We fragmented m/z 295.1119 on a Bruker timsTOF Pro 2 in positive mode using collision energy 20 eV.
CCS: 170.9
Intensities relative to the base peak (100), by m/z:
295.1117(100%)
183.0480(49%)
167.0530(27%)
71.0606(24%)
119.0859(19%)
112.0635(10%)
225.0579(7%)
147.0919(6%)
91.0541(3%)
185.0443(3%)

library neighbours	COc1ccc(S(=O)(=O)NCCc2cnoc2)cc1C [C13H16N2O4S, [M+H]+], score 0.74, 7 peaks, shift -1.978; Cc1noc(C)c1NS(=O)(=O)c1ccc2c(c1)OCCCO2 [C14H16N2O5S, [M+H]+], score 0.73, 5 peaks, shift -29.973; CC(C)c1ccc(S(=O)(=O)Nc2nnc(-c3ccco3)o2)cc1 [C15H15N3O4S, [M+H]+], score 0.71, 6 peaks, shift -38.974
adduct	[M+H]+
formula	C14H18N2O3S
fragments	183.0480 C9H11O2S+; 167.0530 C9H11OS+; 119.0859 C9H11+; 112.0635 C5H8N2O+; 71.0606 C3H7N2+
diagnostic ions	91.0541 = benzyl/tropylium
smiles	CCc1noc(CS(=O)(=O)c2ccc(C(C)C)cc2)n1
